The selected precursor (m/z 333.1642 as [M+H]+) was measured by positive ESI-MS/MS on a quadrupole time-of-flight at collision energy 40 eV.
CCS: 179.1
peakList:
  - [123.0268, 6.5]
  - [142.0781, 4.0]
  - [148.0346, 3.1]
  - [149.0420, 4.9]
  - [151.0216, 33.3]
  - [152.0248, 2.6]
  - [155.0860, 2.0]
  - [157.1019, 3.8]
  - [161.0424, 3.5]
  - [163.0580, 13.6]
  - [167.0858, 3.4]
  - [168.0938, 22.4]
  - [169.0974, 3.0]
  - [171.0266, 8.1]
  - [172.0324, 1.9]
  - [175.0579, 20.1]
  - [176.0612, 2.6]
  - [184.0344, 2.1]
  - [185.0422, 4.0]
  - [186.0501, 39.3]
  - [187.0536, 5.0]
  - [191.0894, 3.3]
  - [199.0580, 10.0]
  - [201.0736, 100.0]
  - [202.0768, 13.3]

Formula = C18H24N2O2S
Rdbe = 8
Name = 1-[2-(cyclopentylsulfanyl)-5-methylbenzoyl]pyrrolidine-3-carboxamide
Smiles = Cc1ccc(SC2CCCC2)c(C(=O)N2CCC(C(N)=O)C2)c1
